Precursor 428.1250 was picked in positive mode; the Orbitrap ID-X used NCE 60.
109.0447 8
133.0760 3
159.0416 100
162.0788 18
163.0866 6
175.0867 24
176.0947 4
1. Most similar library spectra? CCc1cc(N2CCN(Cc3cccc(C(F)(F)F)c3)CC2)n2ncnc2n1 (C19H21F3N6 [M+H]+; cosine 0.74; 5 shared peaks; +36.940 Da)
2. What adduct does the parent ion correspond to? [M+H]+
3. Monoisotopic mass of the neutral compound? 427.1177
4. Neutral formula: C19H20F3N3O3S
5. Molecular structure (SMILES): Cc1c(-c2ccco2)c(C)nn1CCNS(=O)(=O)Cc1ccc(C(F)(F)F)cc1
